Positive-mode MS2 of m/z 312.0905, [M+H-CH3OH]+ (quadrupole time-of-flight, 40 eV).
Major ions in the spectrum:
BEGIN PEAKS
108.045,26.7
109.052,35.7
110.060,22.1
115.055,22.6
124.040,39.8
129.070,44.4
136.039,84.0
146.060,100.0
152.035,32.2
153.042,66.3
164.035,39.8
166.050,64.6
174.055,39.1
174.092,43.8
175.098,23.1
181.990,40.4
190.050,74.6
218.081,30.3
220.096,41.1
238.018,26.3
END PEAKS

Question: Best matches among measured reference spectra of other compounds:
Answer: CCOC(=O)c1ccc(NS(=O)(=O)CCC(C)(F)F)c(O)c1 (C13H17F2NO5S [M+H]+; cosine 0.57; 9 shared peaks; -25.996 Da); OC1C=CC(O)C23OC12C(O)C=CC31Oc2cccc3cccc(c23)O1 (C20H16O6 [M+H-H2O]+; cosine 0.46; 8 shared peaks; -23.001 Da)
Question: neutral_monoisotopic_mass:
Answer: 343.1090
Question: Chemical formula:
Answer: C15H21NO6S
Question: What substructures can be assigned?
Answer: ester, phenol, methoxy, aniline nitrogen, sulfonamide, benzene ring
Question: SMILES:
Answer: CCOC(=O)c1ccc(NS(=O)(=O)CC2(OC)CCC2)c(O)c1
